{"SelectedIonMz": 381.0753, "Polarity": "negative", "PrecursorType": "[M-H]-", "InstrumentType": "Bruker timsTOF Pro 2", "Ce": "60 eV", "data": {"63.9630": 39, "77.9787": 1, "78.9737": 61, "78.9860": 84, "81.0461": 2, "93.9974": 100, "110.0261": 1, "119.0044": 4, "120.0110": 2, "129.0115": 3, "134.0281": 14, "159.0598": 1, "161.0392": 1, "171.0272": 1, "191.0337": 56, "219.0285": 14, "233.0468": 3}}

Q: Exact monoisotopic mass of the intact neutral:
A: 382.0821
Q: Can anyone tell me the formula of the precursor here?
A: C17H18FN2O3S2-
Q: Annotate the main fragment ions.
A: 191.0337 C11H8FS-, 93.9974 CH4NO2S-, 78.9860 CH3O2S-, 78.9737 HNO2S-, 63.9630 O2S-
Q: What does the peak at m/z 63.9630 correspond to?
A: O2S-
Q: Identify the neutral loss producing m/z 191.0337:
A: C6H10N2O3S
Q: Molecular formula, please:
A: C17H19FN2O3S2
Q: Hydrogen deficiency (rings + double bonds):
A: 9
Q: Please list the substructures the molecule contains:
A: amide; sulfonamide; benzene ring; pyrrolidine; thiophene; aryl fluoride
Q: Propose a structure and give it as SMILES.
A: Cc1cc(C(=O)N2CCC(NS(C)(=O)=O)C2)sc1-c1ccc(F)cc1
Q: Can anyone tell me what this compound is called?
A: N-{1-[5-(4-fluorophenyl)-4-methylthiophene-2-carbonyl]pyrrolidin-3-yl}methanesulfonamide
